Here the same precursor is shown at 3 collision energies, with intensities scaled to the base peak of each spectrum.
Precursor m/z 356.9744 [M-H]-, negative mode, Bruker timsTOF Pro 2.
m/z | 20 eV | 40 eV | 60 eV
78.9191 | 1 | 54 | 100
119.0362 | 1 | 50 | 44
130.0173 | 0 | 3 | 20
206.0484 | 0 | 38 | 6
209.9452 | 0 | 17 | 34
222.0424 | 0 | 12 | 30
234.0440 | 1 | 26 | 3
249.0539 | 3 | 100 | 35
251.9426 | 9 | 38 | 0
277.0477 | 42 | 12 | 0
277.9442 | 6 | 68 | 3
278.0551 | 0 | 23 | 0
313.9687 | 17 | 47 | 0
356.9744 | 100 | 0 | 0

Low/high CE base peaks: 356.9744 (C13H6BrN6O2-) / 78.9191 (Br-).
FRAGMENTS	278.0551 C13H6N6O2-; 277.9442 C9H3BrN4O2-; 277.0477 C13H5N6O2-; 249.0539 C12H5N6O-; 119.0362 C5H3N4-; 78.9191 Br-
FORMULA	C13H7BrN6O2
SMILES	O=c1[nH]c2cc(Br)cc(-c3nc(-c4cnccn4)no3)c2[nH]1
